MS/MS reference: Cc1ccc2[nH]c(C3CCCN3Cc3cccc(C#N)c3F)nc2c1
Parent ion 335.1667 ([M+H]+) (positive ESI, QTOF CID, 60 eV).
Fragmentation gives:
>30% | 134.0408 [C8H5FN+]
5-30% | 107.0297 [C7H4F+]; 133.0764 [C8H9N2+]
